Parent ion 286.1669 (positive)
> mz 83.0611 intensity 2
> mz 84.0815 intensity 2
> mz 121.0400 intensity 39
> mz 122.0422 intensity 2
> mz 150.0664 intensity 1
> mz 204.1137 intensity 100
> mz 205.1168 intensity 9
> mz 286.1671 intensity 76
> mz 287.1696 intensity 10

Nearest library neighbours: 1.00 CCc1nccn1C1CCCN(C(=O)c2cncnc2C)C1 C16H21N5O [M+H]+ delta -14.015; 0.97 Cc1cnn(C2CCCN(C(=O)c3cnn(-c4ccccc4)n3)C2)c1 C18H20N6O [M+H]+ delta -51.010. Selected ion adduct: [M+H]+. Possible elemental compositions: C15H19N5O (+2.3 ppm), C13H24N3O2P (-3.5 ppm), C14H24ClN3O (-4.1 ppm), C14H23NO5 (+7.0 ppm); 14 CHNOPSFCl formulas within 10 ppm. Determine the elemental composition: C15H19N5O. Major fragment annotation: 204.1137 C11H14N3O+, 121.0400 C6H5N2O+. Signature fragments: 84.0815 = tetrahydropyridinium (piperidine type). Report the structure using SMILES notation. c1ncc(C(=O)N2CCCC(n3ccnc3C)C2)c(C)n1. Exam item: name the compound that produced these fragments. 4-methyl-5-[3-(2-methyl-1H-imidazol-1-yl)piperidine-1-carbonyl]pyrimidine. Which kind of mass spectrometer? Bruker timsTOF Pro 2. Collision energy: 20 eV. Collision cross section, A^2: 170.3.
